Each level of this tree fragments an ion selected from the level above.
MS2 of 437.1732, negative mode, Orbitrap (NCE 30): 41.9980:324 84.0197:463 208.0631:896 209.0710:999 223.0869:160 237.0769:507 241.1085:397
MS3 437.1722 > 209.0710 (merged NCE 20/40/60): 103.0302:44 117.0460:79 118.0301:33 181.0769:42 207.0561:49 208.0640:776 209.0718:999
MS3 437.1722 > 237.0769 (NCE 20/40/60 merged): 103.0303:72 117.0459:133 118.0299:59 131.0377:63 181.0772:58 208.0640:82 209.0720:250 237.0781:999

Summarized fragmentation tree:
C25H21N6O2- -(C12H12N2O)-> C13H9N4O-
Which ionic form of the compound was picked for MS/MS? [M-H]-
What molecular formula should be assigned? C25H22N6O2
Any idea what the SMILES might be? c1cccc2[nH]cc(CCNC(=O)c3nnn(-c4ccccc4OC)c3-c3ccccn3)c12
